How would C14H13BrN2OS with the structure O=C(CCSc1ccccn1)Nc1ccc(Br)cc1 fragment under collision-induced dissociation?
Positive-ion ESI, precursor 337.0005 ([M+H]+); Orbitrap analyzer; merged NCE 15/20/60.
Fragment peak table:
strong (>30%): 112.021 [C5H6NS+]
medium (5-30%): 225.986 [C9H9BrNO+] 337.001 [C14H14BrN2OS+] 93.057 [C6H7N+] 166.032 [C8H8NOS+] 55.018 [C3H3O+] 96.044 146.060 [C9H8NO+] 171.976 [C6H7BrN+]
weak (<5%): 183.976 [C7H7BrN+] 147.068 [C9H9NO+] 169.960 [C6H5BrN+]
